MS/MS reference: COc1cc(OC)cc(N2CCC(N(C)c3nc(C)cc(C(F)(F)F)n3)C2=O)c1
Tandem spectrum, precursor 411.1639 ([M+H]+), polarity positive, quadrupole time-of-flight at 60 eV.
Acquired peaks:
mz,intensity,formula
122.037,13,
138.068,39,
151.063,17,
166.087,100,
177.071,11,
192.102,10,C11H14NO2+
218.090,10,C9H11F3N3+
230.090,10,C10H11F3N3+
